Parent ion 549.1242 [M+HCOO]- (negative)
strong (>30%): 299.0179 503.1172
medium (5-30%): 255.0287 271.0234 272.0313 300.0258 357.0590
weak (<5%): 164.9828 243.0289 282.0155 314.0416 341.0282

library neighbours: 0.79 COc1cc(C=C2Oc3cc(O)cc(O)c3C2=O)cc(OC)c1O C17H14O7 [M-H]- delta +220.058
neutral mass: 504.1268
formula: C24H24O12
precursor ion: C25H25O14-
class: Flavonoids / Flavonoid glycosides
smiles: COc1cc(O)c2c(=O)c(OC3OC(C)C(O)C(O)C3O)c(-c3ccc(O)cc3)oc2c1OC(C)=O
instrument: Orbitrap ID-X
collision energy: merged NCE 15/20/60
